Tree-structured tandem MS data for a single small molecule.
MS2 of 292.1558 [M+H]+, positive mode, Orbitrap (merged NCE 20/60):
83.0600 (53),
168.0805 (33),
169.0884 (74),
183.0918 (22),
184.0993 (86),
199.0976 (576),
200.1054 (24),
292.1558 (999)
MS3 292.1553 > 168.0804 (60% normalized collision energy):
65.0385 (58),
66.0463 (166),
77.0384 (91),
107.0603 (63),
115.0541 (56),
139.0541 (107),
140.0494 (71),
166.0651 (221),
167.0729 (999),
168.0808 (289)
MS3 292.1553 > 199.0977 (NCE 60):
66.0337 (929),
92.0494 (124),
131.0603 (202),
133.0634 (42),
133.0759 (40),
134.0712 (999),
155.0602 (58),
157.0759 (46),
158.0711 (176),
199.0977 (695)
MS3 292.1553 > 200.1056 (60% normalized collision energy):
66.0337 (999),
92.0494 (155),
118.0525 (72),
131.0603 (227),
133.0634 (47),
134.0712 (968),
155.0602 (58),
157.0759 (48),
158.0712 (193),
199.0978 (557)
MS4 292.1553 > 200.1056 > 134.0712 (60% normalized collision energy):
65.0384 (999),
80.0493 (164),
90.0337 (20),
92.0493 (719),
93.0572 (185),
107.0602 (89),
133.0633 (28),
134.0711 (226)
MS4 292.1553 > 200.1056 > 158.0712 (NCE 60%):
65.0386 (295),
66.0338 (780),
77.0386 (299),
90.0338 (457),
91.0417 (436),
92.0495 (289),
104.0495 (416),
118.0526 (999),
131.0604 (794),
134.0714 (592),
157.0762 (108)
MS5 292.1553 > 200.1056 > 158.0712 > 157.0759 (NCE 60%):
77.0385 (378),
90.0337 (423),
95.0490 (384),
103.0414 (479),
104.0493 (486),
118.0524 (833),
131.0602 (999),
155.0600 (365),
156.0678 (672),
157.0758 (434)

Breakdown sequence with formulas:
C17H18N5+ -(C5H8N4)-> C12H10N+
C17H18N5+ -(C6H7N)-> C11H11N4+
C17H18N5+ -(C6H6N)-> C11H12N4+ -(C2H4N)-> C9H8N3+
Q: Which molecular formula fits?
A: C17H17N5
Q: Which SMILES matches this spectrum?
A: Cc1cc(N)nc(Nc2ccc(Nc3ccccc3)cc2)n1
